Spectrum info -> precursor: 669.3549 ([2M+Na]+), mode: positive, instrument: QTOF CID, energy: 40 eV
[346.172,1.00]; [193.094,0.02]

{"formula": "C14H24F3N3O2", "smiles": "CC(C)NC(=O)CC(C)NC(=O)N1CCCC(C(F)(F)F)C1", "name": "N-(propan-2-yl)-3-{[3-(trifluoromethyl)piperidine-1-carbonyl]amino}butanamide"}
